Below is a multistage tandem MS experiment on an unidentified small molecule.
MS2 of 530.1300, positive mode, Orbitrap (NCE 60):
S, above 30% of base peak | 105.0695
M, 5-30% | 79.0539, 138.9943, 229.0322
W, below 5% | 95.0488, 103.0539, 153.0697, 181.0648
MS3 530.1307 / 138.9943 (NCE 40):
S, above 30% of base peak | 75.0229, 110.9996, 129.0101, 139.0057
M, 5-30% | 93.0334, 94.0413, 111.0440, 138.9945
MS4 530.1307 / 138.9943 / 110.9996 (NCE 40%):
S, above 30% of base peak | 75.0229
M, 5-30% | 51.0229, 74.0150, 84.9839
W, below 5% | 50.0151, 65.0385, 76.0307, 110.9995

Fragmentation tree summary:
C29H25ClN3O3S+, minus C22H21N3O2S gives C7H4ClO+, minus CO gives C6H4Cl+
Which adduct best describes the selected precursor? [M+H]+
Identify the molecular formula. C29H24ClN3O3S
Candidate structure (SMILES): Cc1ccc(CN(Cc2ccc(-c3ccccc3S(=O)(=O)NC#N)cc2)C(=O)c2ccccc2Cl)cc1
